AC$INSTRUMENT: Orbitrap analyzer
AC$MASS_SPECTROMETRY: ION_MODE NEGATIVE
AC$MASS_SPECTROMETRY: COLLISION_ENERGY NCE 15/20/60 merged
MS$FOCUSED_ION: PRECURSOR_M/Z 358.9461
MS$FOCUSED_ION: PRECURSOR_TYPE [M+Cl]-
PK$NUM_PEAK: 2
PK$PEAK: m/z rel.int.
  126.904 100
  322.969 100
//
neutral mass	323.9760
formula	C12H9IN2O
fragments	322.969 C12H8IN2O-; 126.904 I-
neutral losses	ClH (hydrogen chloride) to 322.969
smiles	O=C(Nc1cccnc1)c1cccc(I)c1
name	3-iodo-N-(pyridin-3-yl)benzamide
